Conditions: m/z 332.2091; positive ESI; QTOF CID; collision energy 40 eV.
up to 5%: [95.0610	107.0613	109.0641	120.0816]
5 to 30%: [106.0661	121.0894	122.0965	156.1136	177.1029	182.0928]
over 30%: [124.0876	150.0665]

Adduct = [M+H]+
Formula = C17H25N5O2
Name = 3-[3-(2-methoxyethyl)-1-methyl-1H-pyrazol-5-yl]-1-[2-methyl-2-(pyridin-4-yl)propyl]urea
Smiles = COCCc1cc(NC(=O)NCC(C)(C)c2ccncc2)n(C)n1
